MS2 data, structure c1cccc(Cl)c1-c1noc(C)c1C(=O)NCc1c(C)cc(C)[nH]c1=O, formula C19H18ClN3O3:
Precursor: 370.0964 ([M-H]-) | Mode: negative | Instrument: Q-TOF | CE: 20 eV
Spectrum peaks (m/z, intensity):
122.0613 Th / 19 "C7H8NO-", 134.0621 Th / 8 "C8H8NO-", 199.0512 Th / 37 "C11H7N2O2-", 235.0277 Th / 55 "C11H8ClN2O2-", 370.0962 Th / 100 "C19H17ClN3O3-"
CCS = 184.3
